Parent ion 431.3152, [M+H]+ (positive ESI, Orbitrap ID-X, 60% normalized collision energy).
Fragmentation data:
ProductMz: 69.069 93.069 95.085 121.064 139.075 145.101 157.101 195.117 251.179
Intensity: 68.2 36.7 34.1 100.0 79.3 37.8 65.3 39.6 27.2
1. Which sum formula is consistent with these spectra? C27H42O4
2. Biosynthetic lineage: Terpenoids / Steroids / Spirostane steroids
3. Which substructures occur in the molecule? alcohol; steroid-type tetracycle
4. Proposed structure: CC1CCC2(OC1)OC1CC3C4CC=C5CC(O)CC(O)C5(C)C4CCC3(C)C1C2C
5. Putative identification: (25RS)-Ruscogenin
